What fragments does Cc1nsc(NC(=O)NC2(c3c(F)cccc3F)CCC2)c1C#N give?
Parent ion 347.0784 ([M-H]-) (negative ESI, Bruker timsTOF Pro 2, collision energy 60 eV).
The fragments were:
strong (>30%): 163.009 [C6H3N4S-] 138.013 [C5H4N3S-] 90.010 65.015
medium (5-30%): 211.069 [C10H9F2N2O-] 184.059 [C9H8F2NO-] 106.041 93.014 [C6H2F-] 81.976 64.007
weak (<5%): 164.051 [C9H7FNO-] 160.058 113.021 [C6H3F2-]
Collision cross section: 179.9
